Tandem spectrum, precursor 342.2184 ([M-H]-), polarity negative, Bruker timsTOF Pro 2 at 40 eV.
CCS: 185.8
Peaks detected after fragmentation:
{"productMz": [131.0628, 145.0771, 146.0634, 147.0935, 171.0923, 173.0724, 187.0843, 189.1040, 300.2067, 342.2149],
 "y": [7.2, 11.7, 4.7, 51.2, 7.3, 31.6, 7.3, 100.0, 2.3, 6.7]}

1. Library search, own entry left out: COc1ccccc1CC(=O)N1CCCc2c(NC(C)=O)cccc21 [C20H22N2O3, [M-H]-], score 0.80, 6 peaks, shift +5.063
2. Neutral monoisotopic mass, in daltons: 343.2260
3. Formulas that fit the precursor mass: C20H29N3O2 (-0.9 ppm), C12H31ClFN7O (-1.7 ppm), C16H25N9 (+6.9 ppm); 18 CHNOPSFCl formulas within 10 ppm
4. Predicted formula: C20H29N3O2
5. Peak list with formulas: 189.1040 C11H13N2O-; 173.0724 C10H9N2O-; 171.0923 C11H11N2-; 147.0935 C9H11N2-; 146.0634 C9H8NO-; 145.0771 C9H9N2-; 131.0628 C8H7N2-
6. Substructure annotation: amide; urea; benzene ring; long alkyl chain
7. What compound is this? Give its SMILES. CC(=O)Nc1cccc2c1CCN(C(=O)NC1CCCCCCC1)C2
8. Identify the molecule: N-cyclooctyl-5-acetamido-1,2,3,4-tetrahydroisoquinoline-2-carboxamide
